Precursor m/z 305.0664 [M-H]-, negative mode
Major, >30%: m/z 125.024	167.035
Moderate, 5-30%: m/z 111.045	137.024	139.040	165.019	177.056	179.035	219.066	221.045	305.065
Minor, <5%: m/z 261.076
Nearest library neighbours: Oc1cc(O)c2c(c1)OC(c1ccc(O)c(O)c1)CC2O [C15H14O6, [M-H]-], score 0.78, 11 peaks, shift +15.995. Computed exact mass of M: 306.0740. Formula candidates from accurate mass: C15H14O7 (-0.9 ppm), C9H15FN6OS2 (+1.3 ppm), C16H18O2S2 (-3.7 ppm); 34 CHNOPSFCl formulas within 5 ppm. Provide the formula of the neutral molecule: C15H14O7. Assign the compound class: Flavans. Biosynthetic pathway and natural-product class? Shikimates and Phenylpropanoids > Flavonoids. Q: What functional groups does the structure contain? phenol, alcohol, benzene ring. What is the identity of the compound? (+)-epigallocatechin. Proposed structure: Oc1cc(O)c2c(c1)OC(c1cc(O)c(O)c(O)c1)C(O)C2. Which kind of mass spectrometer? Orbitrap ID-X. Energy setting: NCE 30.
